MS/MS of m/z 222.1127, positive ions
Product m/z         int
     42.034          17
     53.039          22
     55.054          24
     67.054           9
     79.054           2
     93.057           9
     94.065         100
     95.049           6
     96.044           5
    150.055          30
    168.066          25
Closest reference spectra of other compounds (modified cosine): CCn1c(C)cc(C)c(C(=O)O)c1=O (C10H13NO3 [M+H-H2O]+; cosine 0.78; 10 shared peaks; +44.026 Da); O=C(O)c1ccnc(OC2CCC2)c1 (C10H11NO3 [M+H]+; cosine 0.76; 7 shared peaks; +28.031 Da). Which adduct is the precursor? [M+H]+. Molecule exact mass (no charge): 221.1052. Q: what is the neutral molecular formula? C12H15NO3. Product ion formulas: 168.066 C8H10NO3+; 150.055 C8H8NO2+; 94.065 C6H8N+; 93.057 C6H7N+; 55.054 C4H7+; 53.039 C4H5+. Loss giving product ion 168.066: C4H6. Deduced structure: Cc1cc(C)c(C(=O)O)c(OC2CCC2)n1. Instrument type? Orbitrap ID-X. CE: NCE 60%.
